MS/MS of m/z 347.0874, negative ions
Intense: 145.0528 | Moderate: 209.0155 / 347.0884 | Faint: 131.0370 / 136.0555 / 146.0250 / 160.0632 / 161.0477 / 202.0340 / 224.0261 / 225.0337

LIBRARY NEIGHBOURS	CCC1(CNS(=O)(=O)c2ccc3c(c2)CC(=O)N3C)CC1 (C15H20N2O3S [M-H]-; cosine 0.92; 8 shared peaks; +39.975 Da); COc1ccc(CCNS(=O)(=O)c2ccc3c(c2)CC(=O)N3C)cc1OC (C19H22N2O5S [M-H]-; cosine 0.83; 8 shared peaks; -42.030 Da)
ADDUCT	[M-H]-
CANDIDATE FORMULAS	C17H17FN2O3S (+0.8 ppm), C9H21FN4O5S2 (+2.7 ppm), C11H13N10O2P (-4.0 ppm); 108 CHNOPSFCl formulas within 10 ppm
FORMULA	C17H17FN2O3S
PRECURSOR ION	C17H16FN2O3S-
SMILES	c1cc(CCNS(=O)(=O)c2ccc3c(c2)CC(=O)N3C)ccc1F
INSTRUMENT	Bruker timsTOF Pro 2
COLLISION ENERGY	40 eV
CCS	178.6
